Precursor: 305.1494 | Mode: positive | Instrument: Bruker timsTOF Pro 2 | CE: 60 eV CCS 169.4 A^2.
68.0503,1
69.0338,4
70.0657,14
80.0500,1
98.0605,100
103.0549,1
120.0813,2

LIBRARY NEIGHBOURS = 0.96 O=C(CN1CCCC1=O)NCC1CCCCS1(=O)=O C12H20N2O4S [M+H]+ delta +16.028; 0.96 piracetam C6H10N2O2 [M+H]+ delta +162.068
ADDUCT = [M+H]+
CANDIDATE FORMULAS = C16H20N2O4 (-0.6 ppm), C16H26ClFS (-2.2 ppm), C15H25ClO4 (-6.6 ppm), C14H17FN6O (-8.8 ppm); 31 CHNOPSFCl formulas within 10 ppm
FORMULA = C16H20N2O4
SMILES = COC(=O)C(Cc1ccccc1)NC(=O)CN1CCCC1=O
